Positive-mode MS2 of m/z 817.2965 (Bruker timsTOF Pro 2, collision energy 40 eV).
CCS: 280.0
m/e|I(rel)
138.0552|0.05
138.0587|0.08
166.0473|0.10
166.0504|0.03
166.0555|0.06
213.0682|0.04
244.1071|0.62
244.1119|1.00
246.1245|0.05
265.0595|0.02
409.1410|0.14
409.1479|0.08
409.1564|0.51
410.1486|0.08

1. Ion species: [2M+H]+
2. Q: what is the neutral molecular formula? C21H20N4O5
3. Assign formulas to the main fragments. 246.1245 C13H16N3O2+, 244.1071 C13H14N3O2+, 166.0504 C8H8NO3+, 138.0552 C7H8NO2+
4. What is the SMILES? COc1cc(NC(=O)C(C)NC(=O)c2ccoc2)ccc1NC(=O)c1cccnc1
